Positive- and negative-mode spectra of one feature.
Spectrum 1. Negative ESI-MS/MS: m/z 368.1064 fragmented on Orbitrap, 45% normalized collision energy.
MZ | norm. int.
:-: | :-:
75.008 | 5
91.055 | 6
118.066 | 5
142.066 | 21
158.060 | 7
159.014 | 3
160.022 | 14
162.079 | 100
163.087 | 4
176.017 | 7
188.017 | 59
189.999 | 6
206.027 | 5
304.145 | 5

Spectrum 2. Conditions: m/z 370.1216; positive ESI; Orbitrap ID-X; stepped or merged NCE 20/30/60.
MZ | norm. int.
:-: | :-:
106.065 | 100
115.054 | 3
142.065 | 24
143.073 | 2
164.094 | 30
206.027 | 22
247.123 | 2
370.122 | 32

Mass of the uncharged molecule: 369.1137 from 368.1064 as [M-H]-, 369.1143 from 370.1216 as [M+H]+.
formula	C19H19N3O3S
fragments	from the [M+H]+ precursor, 206.027 C10H8NO2S+; 164.094 C9H12N2O+; 142.065 C10H8N+; 106.065 C7H8N+
smiles	CNC(=O)Cc1ccc(NS(=O)(=O)c2c(C)ccc3cccnc23)cc1
